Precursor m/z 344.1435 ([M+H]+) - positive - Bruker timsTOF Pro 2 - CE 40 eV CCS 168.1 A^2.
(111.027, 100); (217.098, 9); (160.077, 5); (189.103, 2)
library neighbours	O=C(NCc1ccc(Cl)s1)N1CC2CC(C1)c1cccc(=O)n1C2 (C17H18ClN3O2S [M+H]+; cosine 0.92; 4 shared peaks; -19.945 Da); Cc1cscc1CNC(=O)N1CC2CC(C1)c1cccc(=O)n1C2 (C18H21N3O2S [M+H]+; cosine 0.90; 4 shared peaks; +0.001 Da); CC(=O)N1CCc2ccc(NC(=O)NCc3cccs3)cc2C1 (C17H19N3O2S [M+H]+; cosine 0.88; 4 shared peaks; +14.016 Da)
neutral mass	343.1354
formula	C18H21N3O2S
fragments	217.098 C12H13N2O2+, 160.077 C10H10NO+, 111.027 C6H7S+
groups	urea, pyridine, piperidine, thiophene
smiles	c1sc(CNC(=O)N2CC3CC(C2)c2cccc(=O)n2C3)cc1C
